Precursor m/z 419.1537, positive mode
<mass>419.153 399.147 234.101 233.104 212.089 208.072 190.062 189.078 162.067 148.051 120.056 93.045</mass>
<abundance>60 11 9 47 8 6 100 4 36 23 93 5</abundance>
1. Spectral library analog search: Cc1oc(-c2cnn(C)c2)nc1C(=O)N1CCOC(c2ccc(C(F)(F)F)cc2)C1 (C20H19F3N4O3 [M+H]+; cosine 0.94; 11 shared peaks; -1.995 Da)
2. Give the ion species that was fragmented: [M+H]+
3. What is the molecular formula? C20H20F2N4O4
4. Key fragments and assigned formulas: 399.147 C20H20FN4O4+; 233.104 C11H13N4O2+; 212.089 C11H12F2NO+; 148.051 C7H6N3O+; 120.056 C6H6N3+
5. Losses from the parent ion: FH (hydrogen fluoride) to 399.147
6. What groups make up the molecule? amide, benzene ring, morpholine, pyrazole
7. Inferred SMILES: Cc1oc(-c2cnn(C)c2)nc1C(=O)N1CCOC(c2cccc(OC(F)F)c2)C1
8. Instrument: Bruker timsTOF Pro 2
9. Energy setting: stepped 20/40/60 eV
10. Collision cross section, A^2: 190.2
